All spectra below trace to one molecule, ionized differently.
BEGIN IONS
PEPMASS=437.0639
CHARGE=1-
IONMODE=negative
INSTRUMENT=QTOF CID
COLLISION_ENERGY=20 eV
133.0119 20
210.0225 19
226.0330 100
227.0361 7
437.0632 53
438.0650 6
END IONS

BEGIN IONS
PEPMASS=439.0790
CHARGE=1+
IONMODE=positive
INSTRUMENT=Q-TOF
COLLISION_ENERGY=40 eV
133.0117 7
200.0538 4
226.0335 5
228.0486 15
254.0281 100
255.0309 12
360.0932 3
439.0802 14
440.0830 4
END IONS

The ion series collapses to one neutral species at 438.0712 from 437.0639 as [M-H]-; 438.0717 from 439.0790 as [M+H]+.
{"formula": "C22H18N2O4S2", "fragments": "from the [M-H]- precursor, 226.0330 C13H8NOS-, 210.0225 C9H8NO3S-", "smiles": "Cc1ccc(S(C)(=O)=O)cc1NC(=O)c1sc(-c2ccco2)nc1-c1ccccc1"}
